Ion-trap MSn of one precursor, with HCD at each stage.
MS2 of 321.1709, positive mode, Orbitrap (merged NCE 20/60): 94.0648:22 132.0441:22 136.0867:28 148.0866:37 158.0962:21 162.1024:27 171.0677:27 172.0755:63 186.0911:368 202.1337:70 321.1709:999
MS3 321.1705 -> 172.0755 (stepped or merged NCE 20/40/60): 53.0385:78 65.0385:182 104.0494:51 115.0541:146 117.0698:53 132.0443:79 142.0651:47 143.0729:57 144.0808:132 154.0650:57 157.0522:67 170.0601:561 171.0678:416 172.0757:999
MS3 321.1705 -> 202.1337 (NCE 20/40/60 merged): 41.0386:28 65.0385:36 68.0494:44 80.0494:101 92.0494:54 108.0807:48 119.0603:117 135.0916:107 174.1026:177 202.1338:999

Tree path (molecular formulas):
C19H21N4O+ -(C8H11N3)-> C11H10NO+
C19H21N4O+ -(C7H5NO)-> C12H16N3+
Adduct	[M+H]+
Formula	C19H20N4O
Smiles	c1ccc2oc(C3CCCN(c4ccnc(C5CC5)n4)C3)nc2c1
